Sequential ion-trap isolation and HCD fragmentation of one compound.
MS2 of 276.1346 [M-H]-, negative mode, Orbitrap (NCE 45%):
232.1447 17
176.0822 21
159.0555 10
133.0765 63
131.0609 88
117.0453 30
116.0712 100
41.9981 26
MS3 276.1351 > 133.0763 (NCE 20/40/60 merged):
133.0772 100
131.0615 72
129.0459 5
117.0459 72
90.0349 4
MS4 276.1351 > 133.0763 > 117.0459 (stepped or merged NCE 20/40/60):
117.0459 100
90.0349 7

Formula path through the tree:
C14H18N3O3- -(C6H9NO3)-> C8H9N2- -(CH4)-> C7H5N2-
{"formula": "C14H19N3O3", "smiles": "n1cnc2c(c1)CC(C(=O)NCCCCC(=O)O)CC2"}
